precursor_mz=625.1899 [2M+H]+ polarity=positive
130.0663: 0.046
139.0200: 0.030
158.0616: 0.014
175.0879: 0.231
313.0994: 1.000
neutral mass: 312.0910
formula: C17H13FN2O3
rdbe: 12
smiles: O=C(NCc1cc(=O)[nH]c2ccccc12)c1c(O)cccc1F
instrument: Bruker timsTOF Pro 2
collision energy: stepped 20/40/60 eV
ccs: 223.6
